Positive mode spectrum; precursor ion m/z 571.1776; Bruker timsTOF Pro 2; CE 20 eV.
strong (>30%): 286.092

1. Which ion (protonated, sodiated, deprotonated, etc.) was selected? [2M+H]+
2. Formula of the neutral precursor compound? C11H10F3N5O
3. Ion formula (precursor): C22H21F6N10O2+
